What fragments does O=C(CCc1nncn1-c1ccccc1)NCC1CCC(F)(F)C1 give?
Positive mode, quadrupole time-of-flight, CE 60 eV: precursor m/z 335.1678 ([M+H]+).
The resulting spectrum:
200.083 45 C11H10N3O+
199.099 8
172.088 100
158.072 86
146.072 85
131.061 76
130.066 14 C6H9FNO+
128.050 14 C6H7FNO+
119.061 9
118.066 11
117.070 11
115.055 6
104.050 16
92.051 10
91.055 12
77.039 29 C6H5+
Collision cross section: 179.9
